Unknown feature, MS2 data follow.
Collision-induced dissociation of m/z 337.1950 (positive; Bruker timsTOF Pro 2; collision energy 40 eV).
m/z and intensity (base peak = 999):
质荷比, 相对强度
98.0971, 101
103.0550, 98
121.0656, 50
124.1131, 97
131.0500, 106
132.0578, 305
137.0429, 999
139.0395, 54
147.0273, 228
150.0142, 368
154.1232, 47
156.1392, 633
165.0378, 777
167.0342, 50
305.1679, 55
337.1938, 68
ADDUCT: [M+H]+
NEUTRAL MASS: 336.1871
PRECURSOR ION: C18H29N2O2S+
FRAGMENTS: 165.0378 C9H9OS+; 156.1392 C9H18NO+; 150.0142 C8H6OS+; 137.0429 C8H9S+; 132.0578 C9H8O+
FORMULA: C18H28N2O2S
RDBE: 6
GROUPS: amide; methoxy; tertiary amine; piperidine; thiophene
SMILES: COCCN1CCC(CNC(=O)C2CC2c2ccc(C)s2)CC1
